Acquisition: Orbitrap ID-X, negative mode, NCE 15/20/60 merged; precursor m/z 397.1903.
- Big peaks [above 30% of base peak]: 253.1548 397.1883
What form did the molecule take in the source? [M+Cl]-. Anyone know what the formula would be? C20H30N2O4. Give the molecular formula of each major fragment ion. 253.1548 C13H21N2O3-. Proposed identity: calpeptin. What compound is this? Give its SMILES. CCCCC(C=O)NC(=O)C(CC(C)C)NC(=O)OCc1ccccc1.
